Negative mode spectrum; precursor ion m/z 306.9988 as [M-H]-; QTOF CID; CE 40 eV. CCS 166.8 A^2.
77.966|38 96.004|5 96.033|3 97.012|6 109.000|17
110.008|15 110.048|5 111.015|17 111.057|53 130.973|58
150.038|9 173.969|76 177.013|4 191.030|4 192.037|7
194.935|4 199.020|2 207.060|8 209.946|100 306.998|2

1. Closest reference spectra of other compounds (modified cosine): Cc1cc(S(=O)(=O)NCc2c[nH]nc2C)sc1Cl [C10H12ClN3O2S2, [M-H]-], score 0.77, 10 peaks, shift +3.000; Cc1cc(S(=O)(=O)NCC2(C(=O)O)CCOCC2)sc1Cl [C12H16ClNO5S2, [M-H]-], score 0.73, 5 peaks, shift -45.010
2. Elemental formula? C10H13ClN2O3S2
3. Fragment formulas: 209.946 C5H5ClNO2S2-, 173.969 C5H4NO2S2-, 130.973 C5H4ClS-
4. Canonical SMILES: Cc1cc(S(=O)(=O)NC2CC(=O)N(C)C2)sc1Cl
5. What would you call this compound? 5-chloro-4-methyl-N-(1-methyl-5-oxopyrrolidin-3-yl)thiophene-2-sulfonamide
